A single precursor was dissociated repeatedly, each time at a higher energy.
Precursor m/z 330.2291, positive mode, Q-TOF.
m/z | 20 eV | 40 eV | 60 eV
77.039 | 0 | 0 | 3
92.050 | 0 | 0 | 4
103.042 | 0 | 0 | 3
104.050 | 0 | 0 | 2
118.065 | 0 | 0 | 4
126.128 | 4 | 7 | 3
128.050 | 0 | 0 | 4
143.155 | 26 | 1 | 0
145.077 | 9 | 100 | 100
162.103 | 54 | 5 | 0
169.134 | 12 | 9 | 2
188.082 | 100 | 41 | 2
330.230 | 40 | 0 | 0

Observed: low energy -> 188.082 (C10H10N3O+) base peak; high energy -> 145.077 (C9H9N2+) base peak.
What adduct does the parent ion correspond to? [M+H]+
Assign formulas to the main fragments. 188.082 C10H10N3O+, 169.134 C9H17N2O+, 162.103 C9H12N3+, 145.077 C9H9N2+, 143.155 C8H19N2+
Best-fit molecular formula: C18H27N5O
Deduced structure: CN1CCC(CCNC(=O)NCc2nc3ccccc3n2C)CC1
